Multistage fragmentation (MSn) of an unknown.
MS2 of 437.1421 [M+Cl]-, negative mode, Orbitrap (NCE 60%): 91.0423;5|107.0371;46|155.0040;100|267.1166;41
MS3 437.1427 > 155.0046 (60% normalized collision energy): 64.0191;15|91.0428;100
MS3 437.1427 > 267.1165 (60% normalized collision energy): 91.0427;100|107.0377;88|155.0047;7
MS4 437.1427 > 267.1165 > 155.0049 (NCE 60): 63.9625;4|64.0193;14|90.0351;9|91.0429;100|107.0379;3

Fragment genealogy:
C20H26ClN4O3S- -(C7H7ClN2O)-> C13H19N2O2S- -(C7H14N)-> C6H5NO2S-
Q: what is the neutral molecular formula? C20H26N4O3S. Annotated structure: CC1CC(C)CN(S(=O)(=O)c2ccc(NC(=O)NCc3cccnc3)cc2)C1.
